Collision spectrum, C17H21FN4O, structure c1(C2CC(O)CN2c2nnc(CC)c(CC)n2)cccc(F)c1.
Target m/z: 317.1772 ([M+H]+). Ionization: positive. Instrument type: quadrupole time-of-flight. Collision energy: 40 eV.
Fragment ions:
80.0370;32
85.0396;4
120.0564;3
127.0543;3
135.0800;3
138.1032;3
147.0612;11
153.1142;11
162.0729;3
165.1145;4
166.1216;5
167.1300;4
172.0567;3
195.1250;100
299.1670;5
317.1774;8
Collision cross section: 174.6
